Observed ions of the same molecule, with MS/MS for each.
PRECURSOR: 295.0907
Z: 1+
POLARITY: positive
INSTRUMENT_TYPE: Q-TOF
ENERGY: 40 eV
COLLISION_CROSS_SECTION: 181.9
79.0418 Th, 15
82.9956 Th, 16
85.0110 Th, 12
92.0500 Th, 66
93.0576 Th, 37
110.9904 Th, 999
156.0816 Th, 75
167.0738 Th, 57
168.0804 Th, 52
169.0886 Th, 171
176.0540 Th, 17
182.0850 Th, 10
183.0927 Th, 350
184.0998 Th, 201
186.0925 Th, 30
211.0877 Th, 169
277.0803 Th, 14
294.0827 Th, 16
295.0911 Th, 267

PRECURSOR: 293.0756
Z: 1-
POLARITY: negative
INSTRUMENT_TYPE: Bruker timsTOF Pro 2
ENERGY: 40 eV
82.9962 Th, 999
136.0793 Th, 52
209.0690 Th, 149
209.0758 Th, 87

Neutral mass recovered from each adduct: 294.0834 from 295.0907 as [M+H]+, 294.0829 from 293.0756 as [M-H]-.
Top-ranked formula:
C17H14N2OS
Top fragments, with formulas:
from the [M-H]- precursor, 82.9962 C4H3S-
Structure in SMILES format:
O=C(Nc1ccc(Cc2ccncc2)cc1)c1cccs1
